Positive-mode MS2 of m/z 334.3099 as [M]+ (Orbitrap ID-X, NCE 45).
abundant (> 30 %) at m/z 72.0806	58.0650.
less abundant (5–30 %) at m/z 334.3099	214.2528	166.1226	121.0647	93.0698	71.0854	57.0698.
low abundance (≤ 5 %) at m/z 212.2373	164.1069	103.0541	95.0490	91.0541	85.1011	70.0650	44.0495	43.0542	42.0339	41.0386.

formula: C22H40NO+
name: Domiphen
smiles: CCCCCCCCCCCC[N+](C)(C)CCOc1ccccc1
